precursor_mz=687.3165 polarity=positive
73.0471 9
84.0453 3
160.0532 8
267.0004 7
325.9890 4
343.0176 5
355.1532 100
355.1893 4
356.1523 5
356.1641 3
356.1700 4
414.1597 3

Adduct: [2M+Na]+
Formula: C20H20N4O
Fragments: 355.1532 C20H20N4NaO+
Smiles: Cc1nn2cccnc2c1C(=O)NCC1CC12CCc1ccccc12
Instrument: Bruker timsTOF Pro 2
Collision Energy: 60 eV
Ccs: 297.8
